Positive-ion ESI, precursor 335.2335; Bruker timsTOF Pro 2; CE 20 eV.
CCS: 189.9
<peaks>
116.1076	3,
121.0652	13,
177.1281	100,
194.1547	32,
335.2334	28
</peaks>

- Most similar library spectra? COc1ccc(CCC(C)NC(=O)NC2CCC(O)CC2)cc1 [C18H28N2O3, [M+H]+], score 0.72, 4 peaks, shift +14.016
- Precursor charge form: [M+H]+
- what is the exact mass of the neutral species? 334.2256
- From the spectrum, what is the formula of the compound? C19H30N2O3
- Assign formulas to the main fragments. 194.1547 C12H20NO+, 177.1281 C12H17O+, 121.0652 C8H9O+
- Annotated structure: CC(C)COc1ccc(CCNC(=O)NC2CCC(O)CC2)cc1
- Any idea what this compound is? 1-(4-hydroxycyclohexyl)-3-{2-[4-(2-methylpropoxy)phenyl]ethyl}urea
